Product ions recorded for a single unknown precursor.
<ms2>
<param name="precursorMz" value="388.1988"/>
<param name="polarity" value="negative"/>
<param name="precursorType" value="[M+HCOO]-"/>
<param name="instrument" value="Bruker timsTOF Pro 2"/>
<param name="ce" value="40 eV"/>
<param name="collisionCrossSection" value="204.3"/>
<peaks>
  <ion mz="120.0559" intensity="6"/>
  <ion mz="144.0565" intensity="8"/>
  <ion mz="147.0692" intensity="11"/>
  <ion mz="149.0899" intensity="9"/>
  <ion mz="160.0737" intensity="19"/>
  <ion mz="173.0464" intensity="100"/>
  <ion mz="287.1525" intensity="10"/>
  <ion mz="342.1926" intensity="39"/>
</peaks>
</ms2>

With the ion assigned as [M+HCOO]-, the free molecule has mass 388.1988 - 44.9982 = 343.2006.
We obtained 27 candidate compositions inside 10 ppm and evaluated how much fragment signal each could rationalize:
C18H25N5O2 -0.7 ppm, 100%
C16H30N3O3P -5.5 ppm, 92%
C12H27F2N5O4 -7.3 ppm, 89%
C10H26FN7O5 +7.7 ppm, 93%
C13H31FN3O4P -8.8 ppm, 89%
Fragment-based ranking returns C18H25N5O2; error = -0.7 ppm, RDBE = 9.
Taking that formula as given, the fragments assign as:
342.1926 C18H24N5O2-, loss of formic acid from the adduct (CH2O2)
287.1525 C15H19N4O2-, loss of C4H7NO2
173.0464 C8H5N4O-, loss of C11H21NO3
147.0692 C7H7N4-, loss of C12H19NO4
144.0565 C8H6N3-, loss of C11H20N2O4
120.0559 C6H6N3-, loss of C13H20N2O4
Here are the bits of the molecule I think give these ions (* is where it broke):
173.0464 *C(=O)c1cn(C)nc1-c1cnn(*)c1
147.0692 *c1cn(C)nc1-c1cnn(*)c1
Our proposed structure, CCn1cc(-c2nn(C)cc2C(=O)NC2CCOC3(CCC3)C2)cn1, matches the formula C18H25N5O2.
